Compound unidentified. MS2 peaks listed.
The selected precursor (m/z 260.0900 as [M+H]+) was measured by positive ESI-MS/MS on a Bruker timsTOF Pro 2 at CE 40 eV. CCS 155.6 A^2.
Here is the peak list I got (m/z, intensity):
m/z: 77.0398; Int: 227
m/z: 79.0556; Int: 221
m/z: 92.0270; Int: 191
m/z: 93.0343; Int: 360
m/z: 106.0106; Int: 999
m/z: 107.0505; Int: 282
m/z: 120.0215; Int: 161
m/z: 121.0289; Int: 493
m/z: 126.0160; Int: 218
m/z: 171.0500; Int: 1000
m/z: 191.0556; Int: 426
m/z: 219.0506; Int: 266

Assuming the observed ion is [M+H]+, M is 260.0900 - 1.0073 = 259.0827 Da.
Formula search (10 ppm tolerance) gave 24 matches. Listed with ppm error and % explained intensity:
C5H12F3N7S +0.1 ppm, 100%
C7H10FN7O3 -0.7 ppm, 100%
C8H14N5O3P -2.7 ppm, 91%
C12H12F3NO2 +2.7 ppm, 100%
Candidates C12H12F3NO2 and C5H12F3N7S explain the spectrum equally; C12H12F3NO2 is correct (+2.7 ppm, RDBE 6).
Annotated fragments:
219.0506 C9H8F3NO2+, loss of C3H5
191.0556 C8H8F3NO+, loss of C4H5O
126.0160 C3H3F3NO+, loss of C9H10O
121.0289 C7H5O2+, loss of C5H8F3N
106.0106 C3H2F2NO+, loss of C9H11FO
Annotation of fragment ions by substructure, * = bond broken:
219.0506 *Oc1ccc(C(=O)NCC(F)(F)F)cc1
126.0160 *C(=O)NCC(F)(F)F
121.0289 *Oc1ccc(C(*)=O)cc1
Match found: C12H12F3NO2 / C=CCOc1ccc(C(=O)NCC(F)(F)F)cc1
